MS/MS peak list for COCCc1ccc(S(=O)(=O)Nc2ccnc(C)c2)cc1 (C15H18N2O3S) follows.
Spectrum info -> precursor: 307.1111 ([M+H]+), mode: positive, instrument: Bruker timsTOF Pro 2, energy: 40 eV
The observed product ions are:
major [> 30 %]: 81.057 / 108.069 [C6H8N2+] | moderate [5–30 %]: 80.050 [C5H6N+] / 103.055 [C8H7+] / 107.060 [C6H7N2+] / 171.023 / 307.112 [C15H19N2O3S+] | minor [≤ 5 %]: 135.081 [C9H11O+]
CCS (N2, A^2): 177.0
